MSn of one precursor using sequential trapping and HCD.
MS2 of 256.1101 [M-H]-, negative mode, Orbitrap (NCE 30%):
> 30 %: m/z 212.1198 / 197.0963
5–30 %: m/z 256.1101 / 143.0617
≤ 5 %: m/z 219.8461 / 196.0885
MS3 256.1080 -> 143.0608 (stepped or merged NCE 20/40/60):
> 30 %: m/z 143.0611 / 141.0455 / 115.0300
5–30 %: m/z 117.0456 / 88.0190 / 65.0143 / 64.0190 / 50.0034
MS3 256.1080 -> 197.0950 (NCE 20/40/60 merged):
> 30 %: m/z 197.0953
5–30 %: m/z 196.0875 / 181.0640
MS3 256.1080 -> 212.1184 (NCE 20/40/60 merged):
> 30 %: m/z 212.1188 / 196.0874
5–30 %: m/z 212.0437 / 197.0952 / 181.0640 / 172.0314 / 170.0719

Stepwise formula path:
C14H14N3O2- -(C2H3O2)-> C12H11N3-
C14H14N3O2- -(CO2)-> C13H14N3-
Suggest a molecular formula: C14H15N3O2
Enter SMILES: Cn1nc(C2CC2)c2c(C(=O)O)cc(C3CC3)nc21
